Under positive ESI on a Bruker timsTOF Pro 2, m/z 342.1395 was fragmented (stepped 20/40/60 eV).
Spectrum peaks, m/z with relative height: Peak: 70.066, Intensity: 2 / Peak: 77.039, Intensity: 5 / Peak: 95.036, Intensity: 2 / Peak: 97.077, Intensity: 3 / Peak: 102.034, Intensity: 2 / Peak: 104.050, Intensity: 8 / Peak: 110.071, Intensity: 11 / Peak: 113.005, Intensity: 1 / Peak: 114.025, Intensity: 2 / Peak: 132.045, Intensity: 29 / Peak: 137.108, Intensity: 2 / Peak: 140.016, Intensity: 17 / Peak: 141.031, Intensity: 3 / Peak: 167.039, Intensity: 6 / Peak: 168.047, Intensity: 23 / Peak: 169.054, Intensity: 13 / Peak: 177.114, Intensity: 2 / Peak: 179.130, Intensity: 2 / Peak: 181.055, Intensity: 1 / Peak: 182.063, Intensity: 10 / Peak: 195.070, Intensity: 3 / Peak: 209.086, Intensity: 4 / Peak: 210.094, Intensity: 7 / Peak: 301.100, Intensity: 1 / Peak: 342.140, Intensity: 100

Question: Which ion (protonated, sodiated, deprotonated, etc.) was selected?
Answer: [M+H]+
Question: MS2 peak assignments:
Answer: 169.054 C6H9N4S+, 167.039 C6H7N4S+, 132.045 C8H6NO+, 110.071 C5H8N3+, 104.050 C7H6N+
Question: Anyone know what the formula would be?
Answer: C17H19N5OS
Question: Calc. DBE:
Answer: 11
Question: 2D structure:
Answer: c1ccc2oc(CSc3nnc(N4CCCC4)n3C3CC3)nc2c1
